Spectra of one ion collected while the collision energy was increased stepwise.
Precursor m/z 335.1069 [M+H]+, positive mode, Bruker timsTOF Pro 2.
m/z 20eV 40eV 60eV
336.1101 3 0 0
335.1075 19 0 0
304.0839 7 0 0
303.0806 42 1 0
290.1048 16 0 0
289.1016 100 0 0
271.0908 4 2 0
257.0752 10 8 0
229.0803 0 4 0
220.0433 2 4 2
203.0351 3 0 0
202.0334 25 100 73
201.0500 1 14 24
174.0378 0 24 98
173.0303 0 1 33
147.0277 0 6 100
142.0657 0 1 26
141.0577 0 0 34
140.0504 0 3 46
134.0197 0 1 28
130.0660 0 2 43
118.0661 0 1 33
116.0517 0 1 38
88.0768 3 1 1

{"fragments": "303.0806 C15H15N2O3S+, 289.1016 C15H17N2O2S+, 257.0752 C14H13N2OS+, 202.0334 C11H8NOS+, 201.0500 C11H9N2S+, 174.0378 C10H8NS+, 173.0303 C10H7NS+", "formula": "C16H18N2O4S", "smiles": "COCC(C)(NC(=O)c1csc(-c2ccccc2C)n1)C(=O)O"}
